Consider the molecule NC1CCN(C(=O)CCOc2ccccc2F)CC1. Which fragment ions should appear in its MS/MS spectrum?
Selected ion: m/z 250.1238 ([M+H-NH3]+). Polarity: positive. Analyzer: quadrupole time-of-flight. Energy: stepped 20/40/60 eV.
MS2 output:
ProductMz    Intensity
-------------------------
138.092      100
250.125      66
84.081       37
110.061      34
67.054       22
84.045       18
82.065       12
65.039       10
125.040      6
82.028       4
95.027       4
68.047       4
196.073      4
75.022       3
80.047       3
77.038       3
CCS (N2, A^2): 153.0
